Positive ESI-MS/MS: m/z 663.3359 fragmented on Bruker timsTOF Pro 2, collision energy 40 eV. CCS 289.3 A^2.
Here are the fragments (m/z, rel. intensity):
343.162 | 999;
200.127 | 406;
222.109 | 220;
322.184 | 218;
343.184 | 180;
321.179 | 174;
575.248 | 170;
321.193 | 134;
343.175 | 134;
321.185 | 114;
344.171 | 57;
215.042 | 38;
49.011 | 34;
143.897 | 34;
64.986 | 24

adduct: [2M+Na]+
formula: C17H24N2O4
fragments: 343.162 C17H24N2NaO4+
smiles: C1(C(=O)O)CCC(C2CCN(C(=O)c3[nH]c(C)cc3C)CC2)O1
name: (2R,5S)-5-[1-(3,5-dimethyl-1H-pyrrole-2-carbonyl)piperidin-4-yl]oxolane-2-carboxylic acid
